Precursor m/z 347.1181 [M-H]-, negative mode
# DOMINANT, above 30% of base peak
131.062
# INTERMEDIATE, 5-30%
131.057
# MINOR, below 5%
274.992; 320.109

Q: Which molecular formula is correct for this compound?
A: C16H20N4O3S
Q: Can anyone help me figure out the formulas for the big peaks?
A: 131.062 C8H7N2-
Q: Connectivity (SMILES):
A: Cn1cc(CCC(=O)Nc2cccc3c2CCN3S(C)(=O)=O)cn1
Q: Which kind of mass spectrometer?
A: Bruker timsTOF Pro 2
Q: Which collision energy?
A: 60 eV
Q: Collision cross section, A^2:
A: 201.4
